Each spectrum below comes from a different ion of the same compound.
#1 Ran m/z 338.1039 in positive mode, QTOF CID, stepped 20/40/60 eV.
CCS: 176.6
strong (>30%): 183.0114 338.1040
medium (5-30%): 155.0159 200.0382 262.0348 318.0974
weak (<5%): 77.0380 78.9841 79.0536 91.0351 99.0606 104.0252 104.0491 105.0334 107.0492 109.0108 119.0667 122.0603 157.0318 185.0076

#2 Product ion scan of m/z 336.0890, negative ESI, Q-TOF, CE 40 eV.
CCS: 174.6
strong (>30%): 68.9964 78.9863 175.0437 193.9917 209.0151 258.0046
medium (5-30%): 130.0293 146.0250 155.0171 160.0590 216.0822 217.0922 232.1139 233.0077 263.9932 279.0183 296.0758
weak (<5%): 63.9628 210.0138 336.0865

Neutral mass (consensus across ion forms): 337.0966 from 338.1039 as [M+H]+, 337.0963 from 336.0890 as [M-H]-
From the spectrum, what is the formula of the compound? C14H18F3NO3S
Peak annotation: from the [M-H]- precursor, 258.0046 C10H6F2NO3S-; 209.0151 C9H7NO3S-; 155.0171 C7H7O2S-; 78.9863 CH3O2S-; 68.9964 CF3-
Connectivity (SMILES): CC(C)(C)C(NC(=O)c1cccc(S(C)(=O)=O)c1)C(F)(F)F
